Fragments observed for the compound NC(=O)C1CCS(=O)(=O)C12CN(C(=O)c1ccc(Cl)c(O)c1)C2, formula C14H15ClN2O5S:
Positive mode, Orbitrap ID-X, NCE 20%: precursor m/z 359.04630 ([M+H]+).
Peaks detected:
{108.04443, 10} C6H6NO+,{122.06013, 17} C7H8NO+,{123.06792, 35},{124.07574, 14} C7H10NO+,{126.05499, 5},{142.03221, 7} C6H8NOS+,{152.01646, 8} C7H6NOS+,{154.98943, 58} C7H4ClO2+,{170.02719, 63} C7H8NO2S+,{171.01112, 5} C7H7O3S+,{172.01617, 29} C7H7ClNO2+,{188.03772, 100} C7H10NO3S+.
